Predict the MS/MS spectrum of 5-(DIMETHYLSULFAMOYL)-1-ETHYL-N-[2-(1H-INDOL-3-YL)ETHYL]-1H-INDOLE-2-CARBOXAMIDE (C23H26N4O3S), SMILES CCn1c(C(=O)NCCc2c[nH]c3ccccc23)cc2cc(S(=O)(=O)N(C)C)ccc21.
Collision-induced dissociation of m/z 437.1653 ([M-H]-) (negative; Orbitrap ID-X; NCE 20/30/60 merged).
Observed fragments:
41.998 59 | 115.042 10 | 131.037 7 | 179.004 27 | 185.071 39 | 223.054 100 | 251.085 4 | 294.091 6 | 409.134 3 | 437.165 93
